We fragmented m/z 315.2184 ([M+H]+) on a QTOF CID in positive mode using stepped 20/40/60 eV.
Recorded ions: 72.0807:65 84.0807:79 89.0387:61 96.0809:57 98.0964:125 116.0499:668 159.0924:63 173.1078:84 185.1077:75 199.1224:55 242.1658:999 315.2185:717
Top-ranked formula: C18H26N4O. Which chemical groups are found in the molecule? amide, tertiary amine, nitrile, benzene ring. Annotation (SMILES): CC(C(=O)N(C)C)N1CCCN(Cc2ccc(C#N)cc2)CC1.
